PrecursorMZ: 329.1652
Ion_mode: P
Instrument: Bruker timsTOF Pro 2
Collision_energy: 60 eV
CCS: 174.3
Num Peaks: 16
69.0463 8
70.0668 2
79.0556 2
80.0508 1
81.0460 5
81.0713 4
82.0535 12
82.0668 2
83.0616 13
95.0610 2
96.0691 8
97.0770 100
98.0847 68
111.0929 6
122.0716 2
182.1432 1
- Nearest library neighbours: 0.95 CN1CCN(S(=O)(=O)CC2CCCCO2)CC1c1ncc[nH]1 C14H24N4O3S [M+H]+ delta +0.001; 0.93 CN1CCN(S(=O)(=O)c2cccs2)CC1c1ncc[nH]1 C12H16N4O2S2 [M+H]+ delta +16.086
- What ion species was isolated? [M+H]+
- Exact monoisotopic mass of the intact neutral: 328.1569
- Which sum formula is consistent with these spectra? C14H24N4O3S
- Precursor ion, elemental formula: C14H25N4O3S+
- Give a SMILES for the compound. CN1CCN(S(=O)(=O)CCC2CCCO2)CC1c1ncc[nH]1
